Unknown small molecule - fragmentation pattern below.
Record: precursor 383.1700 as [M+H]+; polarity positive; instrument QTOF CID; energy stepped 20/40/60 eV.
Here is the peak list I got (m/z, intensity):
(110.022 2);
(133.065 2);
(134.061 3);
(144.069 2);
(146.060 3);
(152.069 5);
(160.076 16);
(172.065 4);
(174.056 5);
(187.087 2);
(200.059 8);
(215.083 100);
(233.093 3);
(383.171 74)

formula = C18H21F3N4O2
name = 2-(3-methoxyphenyl)-5-methyl-N-[1-(2,2,2-trifluoroethyl)pyrrolidin-3-yl]-1H-imidazole-4-carboxamide
smiles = COc1cccc(-c2nc(C(=O)NC3CCN(CC(F)(F)F)C3)c(C)[nH]2)c1
